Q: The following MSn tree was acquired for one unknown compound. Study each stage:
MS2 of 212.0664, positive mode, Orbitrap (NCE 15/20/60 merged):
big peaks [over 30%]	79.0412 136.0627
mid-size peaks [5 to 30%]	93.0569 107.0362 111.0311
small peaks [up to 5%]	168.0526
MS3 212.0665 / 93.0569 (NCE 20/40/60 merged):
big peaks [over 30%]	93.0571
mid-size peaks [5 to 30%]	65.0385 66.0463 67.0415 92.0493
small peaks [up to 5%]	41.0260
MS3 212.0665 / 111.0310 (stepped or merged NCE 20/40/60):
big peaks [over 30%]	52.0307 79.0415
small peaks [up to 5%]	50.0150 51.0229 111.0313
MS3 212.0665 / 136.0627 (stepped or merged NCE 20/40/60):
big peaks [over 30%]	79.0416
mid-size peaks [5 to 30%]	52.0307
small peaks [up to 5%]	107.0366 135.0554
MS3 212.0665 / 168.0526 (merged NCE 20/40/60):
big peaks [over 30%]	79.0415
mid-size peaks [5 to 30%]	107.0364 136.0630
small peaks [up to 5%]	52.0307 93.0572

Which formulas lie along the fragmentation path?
C8H10N3O4+, minus CH2NO3 gives C7H8N2O+
C8H10N3O4+, minus CH2NO gives C7H8N2O3+
Q: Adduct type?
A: [M+H]+
Q: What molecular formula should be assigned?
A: C8H9N3O4
Q: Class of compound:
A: Organoheterocyclic compounds > Pyridines and derivatives > Pyridinecarboxylic acids and derivatives
Q: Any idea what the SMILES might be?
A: c1cncc(C(=O)NCCO[N+](=O)[O-])c1
Q: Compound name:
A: Nicorandil
